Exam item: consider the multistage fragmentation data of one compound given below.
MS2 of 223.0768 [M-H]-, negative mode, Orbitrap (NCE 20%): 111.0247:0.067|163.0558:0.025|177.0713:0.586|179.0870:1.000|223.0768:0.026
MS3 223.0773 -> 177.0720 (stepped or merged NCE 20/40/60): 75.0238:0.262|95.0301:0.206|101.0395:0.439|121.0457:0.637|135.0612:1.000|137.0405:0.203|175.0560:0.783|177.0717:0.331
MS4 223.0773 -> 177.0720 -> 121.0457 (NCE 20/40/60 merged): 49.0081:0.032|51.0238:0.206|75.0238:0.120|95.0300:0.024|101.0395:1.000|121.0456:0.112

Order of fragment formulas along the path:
C12H12FO3- -(CH2O2)-> C11H10FO- -(C3H4O)-> C8H6F-
So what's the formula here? C12H13FO3
In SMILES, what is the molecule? Fc1cccc(C2(C(=O)O)CCOCC2)c1
